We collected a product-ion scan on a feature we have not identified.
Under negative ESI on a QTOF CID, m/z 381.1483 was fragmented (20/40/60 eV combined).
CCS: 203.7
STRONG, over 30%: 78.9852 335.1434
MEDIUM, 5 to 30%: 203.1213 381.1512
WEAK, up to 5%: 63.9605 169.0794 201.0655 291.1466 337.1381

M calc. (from [M+HCOO]-): 381.1483 - 44.9982 = 336.1501 Da
Within 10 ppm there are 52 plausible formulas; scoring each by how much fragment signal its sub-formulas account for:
C12H25ClN6OS +0.6 ppm, 100%
C11H25N6O2PS +1.1 ppm, 100%
C12H24F4N2O2S +1.9 ppm, 100%
C17H24N2O3S -2.0 ppm, 100%
Fragment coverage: C17H24N2O3S equals C12H25ClN6OS. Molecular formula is C17H24N2O3S (-2.0 ppm, RDBE 7).
So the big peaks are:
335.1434 C17H23N2O3S-, loss of formic acid from the adduct (CH2O2)
203.1213 C9H19N2OS-, loss of C9H6O4
78.9852 CH3O2S-, loss of C17H22N2O3
63.9605 O2S-, loss of C18H25N2O3
Structural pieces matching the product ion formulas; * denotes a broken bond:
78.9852 *S(C)(=O)=O
Result: 3-methanesulfonyl-N-[(3-phenylcyclobutyl)methyl]pyrrolidine-1-carboxamide | C17H24N2O3S | CS(=O)(=O)C1CCN(C(=O)NCC2CC(c3ccccc3)C2)C1
WARNING: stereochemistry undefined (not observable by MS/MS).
